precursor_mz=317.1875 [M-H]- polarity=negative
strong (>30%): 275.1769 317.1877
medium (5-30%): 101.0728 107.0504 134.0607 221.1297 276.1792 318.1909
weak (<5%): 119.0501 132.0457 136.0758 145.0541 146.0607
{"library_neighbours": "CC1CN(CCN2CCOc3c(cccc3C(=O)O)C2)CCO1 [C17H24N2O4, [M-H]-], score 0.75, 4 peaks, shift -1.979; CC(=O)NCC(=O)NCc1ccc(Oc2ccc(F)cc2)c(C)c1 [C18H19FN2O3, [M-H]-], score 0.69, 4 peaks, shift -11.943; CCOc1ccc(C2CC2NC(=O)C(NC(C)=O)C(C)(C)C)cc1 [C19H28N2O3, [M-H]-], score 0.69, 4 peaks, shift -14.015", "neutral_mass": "318.1943", "formula": "C18H26N2O3", "fragments": "275.1769 C16H23N2O2-, 107.0504 C7H7O-, 101.0728 C4H9N2O-", "neutral_losses": "C2H2O (ketene) to 275.1769", "smiles": "CC(=O)NC(C)(C)C(=O)NCc1ccc(C)cc1OCC1CC1", "instrument": "Bruker timsTOF Pro 2", "collision_energy": "20/40/60 eV combined", "ccs": "183.1"}
